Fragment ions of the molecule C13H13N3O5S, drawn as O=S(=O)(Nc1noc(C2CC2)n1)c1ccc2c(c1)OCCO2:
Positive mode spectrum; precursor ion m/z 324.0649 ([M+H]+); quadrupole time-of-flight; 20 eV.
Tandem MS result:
dominant:
192.0773 324.0658 [C13H14N3O5S+]
intermediate:
135.0444 [C8H7O2+] 177.0663 199.0065 [C8H7O4S+] 256.0395 [C9H10N3O4S+]
minor:
136.0519 150.0558 164.0455 258.0883
Collision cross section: 173.7
